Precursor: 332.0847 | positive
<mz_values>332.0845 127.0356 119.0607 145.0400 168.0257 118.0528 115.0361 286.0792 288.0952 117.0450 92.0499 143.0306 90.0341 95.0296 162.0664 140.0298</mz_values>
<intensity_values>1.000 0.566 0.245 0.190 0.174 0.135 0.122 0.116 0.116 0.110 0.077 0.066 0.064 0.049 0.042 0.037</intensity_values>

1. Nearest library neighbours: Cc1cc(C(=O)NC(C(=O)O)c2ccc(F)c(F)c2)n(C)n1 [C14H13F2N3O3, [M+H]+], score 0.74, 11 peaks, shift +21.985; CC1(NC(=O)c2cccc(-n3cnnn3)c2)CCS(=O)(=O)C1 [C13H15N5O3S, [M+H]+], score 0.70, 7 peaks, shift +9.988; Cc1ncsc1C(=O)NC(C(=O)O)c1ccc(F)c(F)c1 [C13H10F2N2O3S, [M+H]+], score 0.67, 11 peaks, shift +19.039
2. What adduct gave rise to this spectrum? [M+H]+
3. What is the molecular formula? C16H11F2N3O3
4. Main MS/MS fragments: 145.0400 C8H5N2O+, 127.0356 C7H5F2+, 119.0607 C7H7N2+
5. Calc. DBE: 12
6. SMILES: O=C(NC(C(=O)O)c1cc(F)ccc1F)c1ccc2[nH]ncc2c1
7. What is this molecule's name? 2-(2,5-difluorophenyl)-2-[(1H-indazol-5-yl)formamido]acetic acid
8. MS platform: Bruker timsTOF Pro 2
9. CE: stepped 20/40/60 eV
10. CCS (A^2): 187.3
